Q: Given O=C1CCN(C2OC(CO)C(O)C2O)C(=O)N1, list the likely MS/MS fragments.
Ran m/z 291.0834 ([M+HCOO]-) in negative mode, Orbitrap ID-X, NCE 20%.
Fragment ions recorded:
[245.0773,100] (C9H13N2O6-);[174.0407,19] (C6H8NO5-);[155.0462,21] (C6H7N2O3-);[129.0193,3] (C5H5O4-);[113.0356,5] (C4H5N2O2-);[112.0404,2] (C5H6NO2-);[84.0090,16] (C3H2NO2-);[44.9980,7];[41.9984,8] (CNO-)
